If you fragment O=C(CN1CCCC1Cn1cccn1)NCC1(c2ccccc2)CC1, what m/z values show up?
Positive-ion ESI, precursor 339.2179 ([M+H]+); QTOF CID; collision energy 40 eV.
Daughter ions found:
strong (>30%): 96.082 [C6H10N+]
medium (5-30%): 91.055 [C7H7+] 103.055 [C8H7+] 112.077 [C6H10NO+] 131.086 [C10H11+] 141.103 [C7H13N2O+] 164.119 [C9H14N3+] 271.181 [C17H23N2O+]
